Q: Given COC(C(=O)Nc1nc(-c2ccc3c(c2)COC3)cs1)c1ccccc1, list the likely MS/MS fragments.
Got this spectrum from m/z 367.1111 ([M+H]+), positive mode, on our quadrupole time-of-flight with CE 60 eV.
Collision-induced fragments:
moderate (5-30%): [91.056 [C7H7+]; 103.055 [C8H7+]; 105.071 [C8H9+]; 115.055; 121.066 [C8H9O+]; 134.020; 174.038 [C10H8NS+]; 175.024; 250.069; 275.064 [C17H11N2S+]; 276.072; 305.075 [C18H13N2OS+]; 307.091 [C18H15N2OS+]]
intense (>30%): [147.027; 172.022 [C10H6NS+]; 277.080 [C17H13N2S+]]
CCS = 194.7
